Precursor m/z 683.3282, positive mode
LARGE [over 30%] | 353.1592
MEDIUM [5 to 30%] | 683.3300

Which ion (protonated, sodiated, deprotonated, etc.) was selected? [2M+Na]+
Molecule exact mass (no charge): 330.1692
Which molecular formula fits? C17H22N4O3
Which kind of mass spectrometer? Bruker timsTOF Pro 2
Collision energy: 20 eV
Collision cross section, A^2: 270.4
